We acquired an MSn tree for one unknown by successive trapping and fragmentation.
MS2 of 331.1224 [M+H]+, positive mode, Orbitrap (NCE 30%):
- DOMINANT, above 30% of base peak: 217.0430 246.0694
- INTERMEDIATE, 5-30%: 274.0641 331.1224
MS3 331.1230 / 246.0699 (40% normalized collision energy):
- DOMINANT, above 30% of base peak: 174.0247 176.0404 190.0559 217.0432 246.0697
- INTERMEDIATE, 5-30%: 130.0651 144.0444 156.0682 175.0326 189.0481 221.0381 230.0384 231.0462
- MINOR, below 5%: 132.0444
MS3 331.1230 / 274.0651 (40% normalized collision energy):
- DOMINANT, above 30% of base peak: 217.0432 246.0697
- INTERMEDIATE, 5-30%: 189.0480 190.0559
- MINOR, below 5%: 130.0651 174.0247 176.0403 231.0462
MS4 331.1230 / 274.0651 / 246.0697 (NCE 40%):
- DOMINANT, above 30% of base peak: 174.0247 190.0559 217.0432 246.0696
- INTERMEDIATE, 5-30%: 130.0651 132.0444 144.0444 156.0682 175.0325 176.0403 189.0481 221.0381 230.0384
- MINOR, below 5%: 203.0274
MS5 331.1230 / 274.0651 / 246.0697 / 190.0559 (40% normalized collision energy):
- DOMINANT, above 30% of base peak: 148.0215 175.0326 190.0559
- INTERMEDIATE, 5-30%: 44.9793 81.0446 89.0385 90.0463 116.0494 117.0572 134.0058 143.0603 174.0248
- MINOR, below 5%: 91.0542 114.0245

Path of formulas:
C16H19N4O2S+, minus C4H7NO gives C12H12N3OS+
C16H19N4O2S+, minus C3H7N gives C13H12N3O2S+, minus CO gives C12H12N3OS+, minus C2H2NO gives C10H10N2S+
FORMULA: C16H18N4O2S
SMILES: C=CCNC(=O)CNC(=O)c1cccc(-n2ccnc2SC)c1
